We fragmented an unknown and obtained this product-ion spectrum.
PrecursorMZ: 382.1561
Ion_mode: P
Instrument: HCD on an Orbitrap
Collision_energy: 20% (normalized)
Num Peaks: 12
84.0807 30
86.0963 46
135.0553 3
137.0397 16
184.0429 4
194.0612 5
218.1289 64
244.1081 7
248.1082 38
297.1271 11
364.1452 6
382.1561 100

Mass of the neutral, [M+H]+ basis: 382.1561 - 1.0073 = 381.1488 Da
formula_candidates=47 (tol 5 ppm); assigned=C21H20FN3O3; error=-0.1 ppm; rdbe=13
My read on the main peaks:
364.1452 C21H19FN3O2+, loss of water (H2O)
248.1082 C14H15FNO2+, loss of C7H6N2O
244.1081 C13H14N3O2+, loss of C8H7FO
218.1289 C12H16N3O+, loss of C9H5FO2
194.0612 C10H9FNO2+, loss of C11H12N2O
137.0397 C8H6FO+, loss of C13H15N3O2
135.0553 C7H7N2O+, loss of C14H14FNO2
86.0963 C5H12N+, loss of C16H9FN2O3
84.0807 C5H10N+, loss of C16H11FN2O3; tetrahydropyridinium (piperidine type)
Annotation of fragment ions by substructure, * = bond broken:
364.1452 *c1ccc(F)cc1CC(*)C(=O)N1CCC(n2c(=O)[nH]c3ccccc32)CC1
248.1082 *C1CCN(C(=O)C2Cc3cc(F)ccc3O2)CC1
244.1081 *C(=O)N1CCC(n2c(=O)[nH]c3ccccc32)CC1
218.1289 *N1CCC(n2c(=O)[nH]c3ccccc32)CC1
The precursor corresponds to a C21H20FN3O3 species with structure O=C(C1Cc2cc(F)ccc2O1)N1CCC(n2c(=O)[nH]c3ccccc32)CC1.
